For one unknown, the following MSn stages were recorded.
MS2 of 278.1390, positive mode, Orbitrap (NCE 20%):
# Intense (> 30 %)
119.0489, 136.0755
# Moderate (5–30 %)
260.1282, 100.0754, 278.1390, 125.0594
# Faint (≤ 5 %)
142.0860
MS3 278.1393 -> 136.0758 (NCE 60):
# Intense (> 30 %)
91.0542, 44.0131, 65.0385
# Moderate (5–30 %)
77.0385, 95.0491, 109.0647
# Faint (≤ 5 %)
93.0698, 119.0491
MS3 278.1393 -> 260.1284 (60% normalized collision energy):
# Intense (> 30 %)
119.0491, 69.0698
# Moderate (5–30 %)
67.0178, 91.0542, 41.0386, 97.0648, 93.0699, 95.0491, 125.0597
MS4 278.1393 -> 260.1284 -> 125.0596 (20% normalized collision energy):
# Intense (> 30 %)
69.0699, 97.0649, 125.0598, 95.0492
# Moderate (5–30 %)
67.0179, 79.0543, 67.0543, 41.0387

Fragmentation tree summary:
C15H20NO4+ -(C7H10O3)-> C8H10NO+
C15H20NO4+ -(H2O)-> C15H18NO3+ -(C8H9NO)-> C7H9O2+
Q: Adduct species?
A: [M+H]+
Q: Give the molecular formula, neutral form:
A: C15H19NO4
Q: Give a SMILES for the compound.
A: Cc1ccc(C(=O)NC2(CC(=O)O)CCOCC2)cc1
